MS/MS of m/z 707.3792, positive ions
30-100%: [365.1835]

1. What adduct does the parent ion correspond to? [2M+Na]+
2. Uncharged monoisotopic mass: 342.1943
3. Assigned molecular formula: C20H26N2O3
4. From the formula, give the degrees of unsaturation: 9
5. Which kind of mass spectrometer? Bruker timsTOF Pro 2
6. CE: 60 eV
7. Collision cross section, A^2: 266.1
